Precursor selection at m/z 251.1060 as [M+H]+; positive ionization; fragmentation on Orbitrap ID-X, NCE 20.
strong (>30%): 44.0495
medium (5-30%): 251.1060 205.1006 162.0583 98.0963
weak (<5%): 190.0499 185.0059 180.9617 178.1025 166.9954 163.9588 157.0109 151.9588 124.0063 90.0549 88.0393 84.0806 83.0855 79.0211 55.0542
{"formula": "C9H18N2O4S", "smiles": "CC1CCCCN1S(=O)(=O)N(C)CC(=O)O"}
